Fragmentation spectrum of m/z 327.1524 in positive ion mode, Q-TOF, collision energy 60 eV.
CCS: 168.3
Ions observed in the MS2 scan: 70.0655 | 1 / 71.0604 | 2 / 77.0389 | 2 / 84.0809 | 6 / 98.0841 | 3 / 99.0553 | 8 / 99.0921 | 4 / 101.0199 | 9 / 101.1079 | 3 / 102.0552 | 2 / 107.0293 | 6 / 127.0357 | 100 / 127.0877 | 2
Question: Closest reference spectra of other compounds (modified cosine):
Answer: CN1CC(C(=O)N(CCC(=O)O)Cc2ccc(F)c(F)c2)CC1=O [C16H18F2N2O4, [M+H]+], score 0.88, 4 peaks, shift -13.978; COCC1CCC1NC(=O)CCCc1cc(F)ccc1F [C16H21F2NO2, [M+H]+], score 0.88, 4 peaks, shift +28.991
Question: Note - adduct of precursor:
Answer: [M+H]+
Question: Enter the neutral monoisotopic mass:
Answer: 326.1442
Question: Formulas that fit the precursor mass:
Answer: C16H20F2N2O3 (+2.8 ppm), C9H23N6O5P (-5.0 ppm), C11H18F4N6O (-8.3 ppm); 44 CHNOPSFCl formulas within 10 ppm
Question: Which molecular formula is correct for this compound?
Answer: C16H20F2N2O3
Question: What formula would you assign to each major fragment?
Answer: 127.0357 C7H5F2+, 107.0293 C7H4F+, 99.0553 C4H7N2O+
Question: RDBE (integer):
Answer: 7
Question: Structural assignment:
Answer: CCOC(=O)N1CCCN(C(=O)Cc2cccc(F)c2F)CC1
